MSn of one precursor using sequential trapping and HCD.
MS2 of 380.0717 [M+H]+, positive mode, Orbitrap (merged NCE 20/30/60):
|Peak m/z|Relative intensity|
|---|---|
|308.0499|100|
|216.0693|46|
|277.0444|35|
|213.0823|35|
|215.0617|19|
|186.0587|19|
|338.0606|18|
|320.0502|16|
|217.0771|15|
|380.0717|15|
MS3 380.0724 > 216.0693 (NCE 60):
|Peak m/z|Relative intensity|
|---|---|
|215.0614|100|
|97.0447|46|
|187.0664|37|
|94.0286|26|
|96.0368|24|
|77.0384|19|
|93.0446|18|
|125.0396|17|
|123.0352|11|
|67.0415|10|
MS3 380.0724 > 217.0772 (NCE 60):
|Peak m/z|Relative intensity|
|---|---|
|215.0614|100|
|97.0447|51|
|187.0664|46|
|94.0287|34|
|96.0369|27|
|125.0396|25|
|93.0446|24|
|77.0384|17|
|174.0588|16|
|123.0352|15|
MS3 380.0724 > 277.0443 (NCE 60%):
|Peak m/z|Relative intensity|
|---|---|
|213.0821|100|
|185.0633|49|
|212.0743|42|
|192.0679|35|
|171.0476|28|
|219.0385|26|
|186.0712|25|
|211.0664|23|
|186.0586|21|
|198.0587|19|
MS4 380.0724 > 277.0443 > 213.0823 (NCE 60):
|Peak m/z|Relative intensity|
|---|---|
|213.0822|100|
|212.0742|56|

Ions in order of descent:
C16H15FN3O5S+ -(C3H5NO3)-> C13H10FN2O2S+ -(O2S)-> C13H10FN2+
1. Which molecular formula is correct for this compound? C16H14FN3O5S
2. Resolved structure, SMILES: COC(=O)CN1C(=O)N(c2ccc(C)c(F)c2)c2ncccc2S1(=O)=O
